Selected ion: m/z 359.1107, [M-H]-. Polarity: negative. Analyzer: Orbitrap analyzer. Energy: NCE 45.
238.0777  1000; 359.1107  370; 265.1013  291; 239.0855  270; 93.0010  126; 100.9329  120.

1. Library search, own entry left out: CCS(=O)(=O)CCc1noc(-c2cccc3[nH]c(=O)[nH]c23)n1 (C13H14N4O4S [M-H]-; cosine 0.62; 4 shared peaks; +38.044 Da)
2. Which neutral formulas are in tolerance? C15H24N2O4S2 (+0.6 ppm), C23H20O2S (-1.2 ppm), C12H17FN6O6 (-3.8 ppm), C13H29O5PS2 (-4.0 ppm); 50 CHNOPSFCl formulas within 5 ppm
3. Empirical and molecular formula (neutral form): C15H24N2O4S2
4. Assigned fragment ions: 265.1013 C13H17N2O2S-, 239.0855 C11H15N2O2S-, 238.0777 C11H14N2O2S-
5. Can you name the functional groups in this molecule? aniline nitrogen; sulfonamide; benzene ring
6. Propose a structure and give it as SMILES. CCS(=O)(=O)N1CCc2ccc(NS(=O)(=O)CC(C)C)cc2C1
